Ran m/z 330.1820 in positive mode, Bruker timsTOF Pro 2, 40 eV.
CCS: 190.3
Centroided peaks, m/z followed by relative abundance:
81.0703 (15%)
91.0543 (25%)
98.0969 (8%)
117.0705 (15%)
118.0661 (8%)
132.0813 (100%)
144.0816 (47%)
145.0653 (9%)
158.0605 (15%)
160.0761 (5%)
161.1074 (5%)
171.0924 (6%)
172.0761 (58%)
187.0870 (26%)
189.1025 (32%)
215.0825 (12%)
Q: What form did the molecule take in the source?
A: [M+H]+
Q: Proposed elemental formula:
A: C18H23N3O3
Q: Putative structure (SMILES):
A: Cc1ccc(-c2cc(CNC(=O)NC3CCC(O)CC3)on2)cc1
